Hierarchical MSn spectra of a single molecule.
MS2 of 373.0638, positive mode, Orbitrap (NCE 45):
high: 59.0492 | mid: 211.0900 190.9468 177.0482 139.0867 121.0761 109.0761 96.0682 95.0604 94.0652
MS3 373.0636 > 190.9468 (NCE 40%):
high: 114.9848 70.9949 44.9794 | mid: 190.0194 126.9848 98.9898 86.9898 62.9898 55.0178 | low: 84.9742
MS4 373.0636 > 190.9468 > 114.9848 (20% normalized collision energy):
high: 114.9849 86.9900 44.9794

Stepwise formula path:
C13H17N4O5S2+ -(C8H14N4O)-> C5H3O4S2+
Adduct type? [M+H]+
MolecularFormula: C13H16N4O5S2
Structure, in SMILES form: c1sc(S(=O)(=O)N2CCc3c(nnn3CCOC)C2)cc1C(=O)O
